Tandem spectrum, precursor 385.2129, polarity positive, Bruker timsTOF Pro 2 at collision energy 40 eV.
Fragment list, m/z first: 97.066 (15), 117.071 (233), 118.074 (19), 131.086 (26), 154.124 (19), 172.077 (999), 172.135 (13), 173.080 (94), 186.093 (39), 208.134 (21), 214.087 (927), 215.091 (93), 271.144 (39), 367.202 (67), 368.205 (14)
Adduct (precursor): [M+H]+
What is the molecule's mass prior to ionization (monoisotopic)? 384.2049
What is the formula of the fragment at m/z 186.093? C12H12NO+
Elemental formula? C22H28N2O4
Which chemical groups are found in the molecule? amide, benzene ring, morpholine
Structure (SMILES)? C(=O)(CCc1ncc(-c2ccc(C)cc2)o1)N1CC(C)OC2(CCOCC2)C1
